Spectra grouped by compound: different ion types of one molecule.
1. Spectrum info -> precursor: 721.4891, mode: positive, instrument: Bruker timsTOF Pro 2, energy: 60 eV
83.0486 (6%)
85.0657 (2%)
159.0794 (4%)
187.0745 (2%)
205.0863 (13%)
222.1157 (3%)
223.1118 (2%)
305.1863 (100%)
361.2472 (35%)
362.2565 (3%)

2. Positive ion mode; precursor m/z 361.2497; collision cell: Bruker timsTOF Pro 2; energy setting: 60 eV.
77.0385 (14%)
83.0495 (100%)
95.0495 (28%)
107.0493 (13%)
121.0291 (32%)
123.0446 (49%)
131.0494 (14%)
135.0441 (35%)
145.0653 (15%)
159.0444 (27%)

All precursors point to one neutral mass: 360.2409 from 721.4891 as [2M+H]+, 360.2424 from 361.2497 as [M+H]+.
{"formula": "C21H32N2O3", "fragments": "from the [2M+H]+ precursor, 361.2472 C21H33N2O3+, 305.1863 C17H25N2O3+, 205.0863 C12H13O3+, 159.0794 C11H11O+, 83.0486 C5H7O+", "smiles": "CC(C)(C)N1CCC(NC(=O)c2ccccc2OCC2CCCO2)CC1"}
